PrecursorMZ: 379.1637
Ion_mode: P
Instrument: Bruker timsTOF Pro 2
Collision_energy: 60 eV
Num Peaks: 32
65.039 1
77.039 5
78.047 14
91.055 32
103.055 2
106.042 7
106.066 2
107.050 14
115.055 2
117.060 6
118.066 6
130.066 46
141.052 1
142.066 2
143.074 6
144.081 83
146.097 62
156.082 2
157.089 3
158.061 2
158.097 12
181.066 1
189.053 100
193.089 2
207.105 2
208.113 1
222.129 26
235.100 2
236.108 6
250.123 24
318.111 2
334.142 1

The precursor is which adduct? [M+H]+. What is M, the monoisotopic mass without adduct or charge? 378.1555. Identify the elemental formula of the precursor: C20H22F3N2O2+. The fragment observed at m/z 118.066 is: C8H8N+. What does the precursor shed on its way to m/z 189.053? C11H14N2O. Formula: C20H21F3N2O2. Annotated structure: CC1CC(C(N)=O)c2ccccc2N1Cc1cccc(OCC(F)(F)F)c1.
